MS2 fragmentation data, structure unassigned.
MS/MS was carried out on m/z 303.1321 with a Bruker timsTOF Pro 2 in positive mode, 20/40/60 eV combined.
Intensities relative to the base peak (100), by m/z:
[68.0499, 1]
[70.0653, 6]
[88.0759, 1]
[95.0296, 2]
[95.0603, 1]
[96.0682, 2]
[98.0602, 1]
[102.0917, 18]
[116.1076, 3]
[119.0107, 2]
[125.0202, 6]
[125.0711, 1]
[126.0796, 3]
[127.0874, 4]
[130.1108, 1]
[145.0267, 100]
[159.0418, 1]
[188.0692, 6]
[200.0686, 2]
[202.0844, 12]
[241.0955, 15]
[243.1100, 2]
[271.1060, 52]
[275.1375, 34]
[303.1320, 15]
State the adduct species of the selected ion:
[M+H]+
So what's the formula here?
C14H17F3N2O2
Annotated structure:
c1(F)cc(F)c(CN2CCN(CCOC)C(=O)C2)cc1F
Identified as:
1-(2-methoxyethyl)-4-[(2,4,5-trifluorophenyl)methyl]piperazin-2-one
